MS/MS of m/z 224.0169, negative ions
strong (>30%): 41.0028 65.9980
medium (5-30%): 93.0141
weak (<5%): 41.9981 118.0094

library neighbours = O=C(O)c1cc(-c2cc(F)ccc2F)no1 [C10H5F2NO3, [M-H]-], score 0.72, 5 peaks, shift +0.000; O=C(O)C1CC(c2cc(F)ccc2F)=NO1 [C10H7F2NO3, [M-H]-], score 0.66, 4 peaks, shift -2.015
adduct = [M-H]-
formula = C10H5F2NO3
groups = carboxylic acid, benzene ring, aryl fluoride
smiles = O=C(O)c1cc(-c2c(F)cccc2F)no1
name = 3-(2,6-difluorophenyl)-1,2-oxazole-5-carboxylic acid
instrument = Orbitrap ID-X
collision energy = NCE 60%
